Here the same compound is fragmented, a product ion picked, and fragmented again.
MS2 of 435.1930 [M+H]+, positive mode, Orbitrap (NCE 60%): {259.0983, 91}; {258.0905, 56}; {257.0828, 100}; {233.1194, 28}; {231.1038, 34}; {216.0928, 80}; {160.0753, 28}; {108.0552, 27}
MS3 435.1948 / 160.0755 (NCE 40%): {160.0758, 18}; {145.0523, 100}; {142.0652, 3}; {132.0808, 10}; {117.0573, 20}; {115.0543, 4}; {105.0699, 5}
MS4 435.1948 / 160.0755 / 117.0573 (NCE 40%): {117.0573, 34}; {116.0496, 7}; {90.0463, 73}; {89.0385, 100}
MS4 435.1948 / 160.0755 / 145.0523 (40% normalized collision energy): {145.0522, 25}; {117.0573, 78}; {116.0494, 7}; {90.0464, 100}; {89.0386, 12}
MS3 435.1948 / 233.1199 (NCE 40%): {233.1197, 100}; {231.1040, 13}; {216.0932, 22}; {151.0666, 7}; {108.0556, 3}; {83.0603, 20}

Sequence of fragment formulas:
C23H24FN6O2+, minus C13H14FN5O gives C10H10NO+, minus C2H3O gives C8H7N+
C23H24FN6O2+, minus C13H14FN5O gives C10H10NO+, minus CH3 gives C9H7NO+
1. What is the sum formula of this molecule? C23H23FN6O2
2. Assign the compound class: Organoheterocyclic compounds > Azoles > Triazoles
3. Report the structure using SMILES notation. CCc1ccc(NC(=O)Cn2nc3cc(C)nc(Nc4ccc(F)c(C)c4)n3c2=O)cc1
